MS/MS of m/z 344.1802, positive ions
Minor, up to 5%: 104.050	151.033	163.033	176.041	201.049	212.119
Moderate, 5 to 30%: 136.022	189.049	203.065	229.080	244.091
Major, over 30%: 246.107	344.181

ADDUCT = [M+H]+
NEUTRAL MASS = 343.1718
FORMULA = C19H25N3OS
FRAGMENTS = 246.107 C13H16N3S+; 244.091 C13H14N3S+; 229.080 C13H13N2S+; 203.065 C11H11N2S+; 189.049 C10H9N2S+
RDBE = 9
SMILES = CC(C)(C)CC(=O)N1CCC(c2nc(-c3ccncc3)cs2)CC1
NAME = 3,3-dimethyl-1-{4-[4-(pyridin-4-yl)-1,3-thiazol-2-yl]piperidin-1-yl}butan-1-one
INSTRUMENT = Bruker timsTOF Pro 2
COLLISION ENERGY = 20/40/60 eV combined
CCS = 191.2
